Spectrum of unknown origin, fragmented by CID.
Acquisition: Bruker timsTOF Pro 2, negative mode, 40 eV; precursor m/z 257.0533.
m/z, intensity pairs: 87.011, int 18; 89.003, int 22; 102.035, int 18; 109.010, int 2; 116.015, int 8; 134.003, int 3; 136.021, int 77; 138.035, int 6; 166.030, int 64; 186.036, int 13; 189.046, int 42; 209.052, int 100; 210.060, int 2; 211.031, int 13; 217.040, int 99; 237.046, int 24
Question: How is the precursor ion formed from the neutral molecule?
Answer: [M-H]-
Question: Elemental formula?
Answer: C14H8F2N2O
Question: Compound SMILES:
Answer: c1(NC(=O)c2cccc(C#N)c2)ccc(F)cc1F
